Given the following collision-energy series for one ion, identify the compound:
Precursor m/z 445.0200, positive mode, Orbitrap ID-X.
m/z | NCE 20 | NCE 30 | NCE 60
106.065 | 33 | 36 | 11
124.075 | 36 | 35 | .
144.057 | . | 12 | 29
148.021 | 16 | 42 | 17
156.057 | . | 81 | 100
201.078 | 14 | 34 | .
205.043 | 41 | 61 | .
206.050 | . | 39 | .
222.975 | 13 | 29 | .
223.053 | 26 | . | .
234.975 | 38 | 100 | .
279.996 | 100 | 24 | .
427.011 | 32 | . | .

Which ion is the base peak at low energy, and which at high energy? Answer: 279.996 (C12H11BrNO2+) and 156.057 (C11H8O+), respectively.
Q: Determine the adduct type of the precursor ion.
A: [M+H]+
Q: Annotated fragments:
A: 427.011 C20H16BrN2O2S+; 279.996 C12H11BrNO2+; 223.053 C10H11N2O2S+; 222.975 C10H8BrO+; 206.050 C10H10N2OS+; 205.043 C10H9N2OS+; 201.078 C12H11NO2+; 156.057 C11H8O+
Q: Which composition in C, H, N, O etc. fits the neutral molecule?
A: C20H17BrN2O3S
Q: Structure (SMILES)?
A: S=C(NC(=O)COc1ccc2ccccc2c1Br)Nc1cccc(CO)c1
